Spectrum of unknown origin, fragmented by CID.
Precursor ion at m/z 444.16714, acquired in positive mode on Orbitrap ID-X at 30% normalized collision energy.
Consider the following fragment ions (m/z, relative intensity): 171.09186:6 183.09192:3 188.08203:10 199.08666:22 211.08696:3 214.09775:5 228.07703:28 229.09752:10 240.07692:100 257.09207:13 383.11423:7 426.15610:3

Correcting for [M+H]+, the parent compound comes out at 444.16714 - 1.0073 = 443.1599 Da.
99 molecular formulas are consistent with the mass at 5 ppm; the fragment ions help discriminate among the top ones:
C15H23FN9O4P +0.9 ppm, 100%
C19H24F3N5O2S -0.9 ppm, 95%
C24H21N5O4 +1.1 ppm, 100%
C21H22FN5O5 -1.4 ppm, 95%
Tie-break: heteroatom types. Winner C24H21N5O4 (+1.1 ppm, RDBE 17); runner-up C15H23FN9O4P needs more element kinds.
Identify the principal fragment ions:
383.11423 C22H15N4O3+, loss of C2H7NO
257.09207 C14H13N2O3+, loss of C10H9N3O
240.07692 C13H10N3O2+, loss of C11H12N2O2
229.09752 C13H13N2O2+, loss of C11H9N3O2
228.07703 C12H10N3O2+, loss of C12H12N2O2
214.09775 C12H12N3O+, loss of C12H10N2O3
199.08666 C12H11N2O+, loss of C12H11N3O3
188.08203 C10H10N3O+, loss of C14H12N2O3
171.09186 C11H11N2+, loss of C13H11N3O4
Fragments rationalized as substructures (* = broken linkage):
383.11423 *C1OC2(CC(*)n3c1nc1ccccc1c3=O)c1ccccc1N1C(=O)C(C)NC12
240.07692 *CC1C(=O)N(C)C(*)c2nc3ccccc3c(=O)n21
228.07703 *C1c2nc3ccccc3c(=O)n2C(*)C(=O)N1C
199.08666 *CC1(*)c2ccccc2N2C(=O)C(C)NC21
Hit: Cottoquinazoline F, C24H21N5O4, CC1NC2N(C1=O)c1ccccc1C21CC2C(=O)N(C)C(O1)c1nc3ccccc3c(=O)n12
Identify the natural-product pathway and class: Alkaloids / Anthranilic acid alkaloids / Quinazoline alkaloids
